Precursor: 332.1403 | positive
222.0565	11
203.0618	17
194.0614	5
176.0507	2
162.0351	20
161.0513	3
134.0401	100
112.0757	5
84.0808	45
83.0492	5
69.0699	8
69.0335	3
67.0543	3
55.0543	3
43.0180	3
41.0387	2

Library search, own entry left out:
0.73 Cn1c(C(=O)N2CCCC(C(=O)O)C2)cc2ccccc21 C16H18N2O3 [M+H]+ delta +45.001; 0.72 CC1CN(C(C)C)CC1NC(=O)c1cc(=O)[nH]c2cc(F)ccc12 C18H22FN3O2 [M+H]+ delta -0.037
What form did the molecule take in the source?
[M+H]+
Identify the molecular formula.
C17H18FN3O3
Which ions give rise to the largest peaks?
203.0618 C11H8FN2O+; 162.0351 C9H5FNO+; 134.0401 C8H5FN+; 84.0808 C5H10N+; 69.0699 C5H9+
Which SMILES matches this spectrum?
c1ccc(-c2nc(C(=O)NC3C(=O)NCCC3C)c(C)o2)c(F)c1
Instrument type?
Orbitrap ID-X
Collision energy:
60% (normalized)
